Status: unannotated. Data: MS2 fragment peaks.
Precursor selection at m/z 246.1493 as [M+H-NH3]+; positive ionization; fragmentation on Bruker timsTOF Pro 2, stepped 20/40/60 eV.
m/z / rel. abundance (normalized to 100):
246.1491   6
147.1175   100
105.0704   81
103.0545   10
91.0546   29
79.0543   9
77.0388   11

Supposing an [M+H-NH3]+ ion, M works out to 246.1493 + 16.0193 = 262.1686 Da.
10 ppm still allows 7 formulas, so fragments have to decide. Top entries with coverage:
C8H22N8S -0.9 ppm, 54%
C15H22N2O2 +1.7 ppm, 100%
C12H23FN2O3 -2.7 ppm, 4%
C10H23ClN6 +5.0 ppm, 4%
C8H19FN8O +7.6 ppm, 96%
Record: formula C15H22N2O2; mass accuracy +1.7 ppm; RDBE 6; chosen by fragment support.
Main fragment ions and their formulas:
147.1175 C11H15+, loss of C4H5NO2
105.0704 C8H9+, loss of C7H11NO2
103.0545 C8H7+, loss of C7H13NO2
91.0546 C7H7+, loss of C8H13NO2; benzyl/tropylium
77.0388 C6H5+, loss of C9H15NO2; phenyl
Match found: C15H22N2O2 / c1cc(CC(C)C)ccc1CC(=O)N(C)CC(N)=O
